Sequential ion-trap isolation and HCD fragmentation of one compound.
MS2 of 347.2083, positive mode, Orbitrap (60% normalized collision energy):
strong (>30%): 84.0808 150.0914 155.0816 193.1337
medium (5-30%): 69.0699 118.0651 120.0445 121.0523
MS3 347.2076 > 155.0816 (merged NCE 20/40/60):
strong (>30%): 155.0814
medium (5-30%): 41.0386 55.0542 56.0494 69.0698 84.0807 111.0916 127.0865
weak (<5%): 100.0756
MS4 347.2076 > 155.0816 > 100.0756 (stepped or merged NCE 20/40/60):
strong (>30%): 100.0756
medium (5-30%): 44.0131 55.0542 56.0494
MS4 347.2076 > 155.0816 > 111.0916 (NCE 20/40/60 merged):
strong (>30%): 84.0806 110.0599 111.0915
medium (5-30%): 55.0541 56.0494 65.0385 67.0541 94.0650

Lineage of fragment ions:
C18H27N4O3+ -(C11H16N2O)-> C7H11N2O2+ -(C2HNO)-> C5H10NO+
C18H27N4O3+ -(C11H16N2O)-> C7H11N2O2+ -(CO2)-> C6H11N2+
{"adduct": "[M+H]+", "formula": "C18H26N4O3", "smiles": "N1(c2ccccc2OC)CCN(C(=O)NC2CCCCNC2=O)CC1"}
